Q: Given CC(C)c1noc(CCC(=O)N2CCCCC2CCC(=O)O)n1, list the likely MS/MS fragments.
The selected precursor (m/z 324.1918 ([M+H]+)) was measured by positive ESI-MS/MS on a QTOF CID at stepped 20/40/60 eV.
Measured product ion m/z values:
81.071 (0.03) | 95.087 (0.04) | 100.040 (0.03) | 123.082 (0.04) | 125.035 (0.50) | 140.108 (1.00) | 158.118 (0.10) | 167.082 (0.42) | 240.124 (0.05) | 324.192 (0.47)
